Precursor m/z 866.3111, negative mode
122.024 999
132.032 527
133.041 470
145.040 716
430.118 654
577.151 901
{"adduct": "[M-H]-", "neutral_mass": "867.3181", "formula": "C45H50ClN7O7S", "fragments": "577.151 C27H25N6O7S-; 133.041 C7H5N2O-", "class": "Diazinanes / Piperazines", "smiles": "CC1(C)CCC(CN2CCN(c3ccc(C(=O)NS(=O)(=O)c4ccc(NCC5CCOCC5)c([N+](=O)[O-])c4)c(Oc4cnc5[nH]ccc5c4)c3)CC2)=C(c2ccc(Cl)cc2)C1", "name": "Venetoclax", "instrument": "Orbitrap ID-X", "collision_energy": "NCE 60%"}
